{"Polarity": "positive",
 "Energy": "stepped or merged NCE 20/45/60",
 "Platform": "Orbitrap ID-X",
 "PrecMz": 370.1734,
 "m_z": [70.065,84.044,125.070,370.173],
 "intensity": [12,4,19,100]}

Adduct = [M+Na]+
Formula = C18H25N3O4
Fragments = 125.070 C6H9N2O+, 84.044 C4H6NO+, 70.065 C4H8N+
Smiles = CN(C)C(=O)N1CCC(CNC(=O)c2cccc3c2OCCO3)CC1
